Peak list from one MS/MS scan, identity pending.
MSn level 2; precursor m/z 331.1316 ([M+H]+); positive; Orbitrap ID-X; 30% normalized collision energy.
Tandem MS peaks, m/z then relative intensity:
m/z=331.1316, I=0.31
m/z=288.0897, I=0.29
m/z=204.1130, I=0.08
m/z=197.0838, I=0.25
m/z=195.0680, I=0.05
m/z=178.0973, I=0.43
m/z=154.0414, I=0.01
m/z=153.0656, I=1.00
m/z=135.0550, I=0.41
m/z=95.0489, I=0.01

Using [M+H]+, the arithmetic 331.1316 - 1.0073 gives 330.1243 Da for M.
Taking C17H19ClN4O from the 32 candidates at 5 ppm (-1.3 ppm error, RDBE 10).
Can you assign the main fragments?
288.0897 C15H15ClN3O+, loss of C2H5N
204.1130 C11H14N3O+, loss of C6H6ClN
197.0838 C10H14ClN2+, loss of C7H6N2O
195.0680 C10H12ClN2+, loss of C7H8N2O
178.0973 C9H12N3O+, loss of C8H8ClN
135.0550 C7H7N2O+, loss of C10H13ClN2
Substructure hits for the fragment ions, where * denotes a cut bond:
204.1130 *CCN(CC*)C(=O)c1cc(C2CC2)[nH]n1
197.0838 *N1CCN(c2ccc(Cl)cc2)CC1
195.0680 *N1CCN(c2ccc(Cl)cc2)CC1
135.0550 *C(=O)c1cc(C2CC2)[nH]n1
These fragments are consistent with 1-(4-CHLOROPHENYL)-4-(3-CYCLOPROPYL-1H-PYRAZOLE-5-CARBONYL)PIPERAZINE, C17H19ClN4O (O=C(c1cc(C2CC2)[nH]n1)N1CCN(c2ccc(Cl)cc2)CC1).
